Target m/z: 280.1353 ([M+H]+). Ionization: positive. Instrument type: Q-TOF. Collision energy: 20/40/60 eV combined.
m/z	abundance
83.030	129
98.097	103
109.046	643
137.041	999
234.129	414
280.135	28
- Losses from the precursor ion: CH2O2 (formic acid (or H2O + CO)) to 234.129
- What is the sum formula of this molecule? C15H18FNO3
- Proposed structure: Cc1cc(F)cc(C(=O)N2CCCC(C)C2C(=O)O)c1
